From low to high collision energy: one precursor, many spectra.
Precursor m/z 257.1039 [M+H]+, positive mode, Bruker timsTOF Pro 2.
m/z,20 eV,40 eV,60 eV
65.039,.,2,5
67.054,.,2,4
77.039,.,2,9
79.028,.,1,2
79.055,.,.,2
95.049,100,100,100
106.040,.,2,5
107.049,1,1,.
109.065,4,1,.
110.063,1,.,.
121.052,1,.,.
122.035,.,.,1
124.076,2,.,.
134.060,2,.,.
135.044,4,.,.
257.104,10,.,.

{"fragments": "95.049 C6H7O+", "formula": "C13H12N4O2", "smiles": "Cc1ccc(CCc2nc(-c3cnccn3)no2)o1", "name": "2-{5-[2-(5-methylfuran-2-yl)ethyl]-1,2,4-oxadiazol-3-yl}pyrazine"}
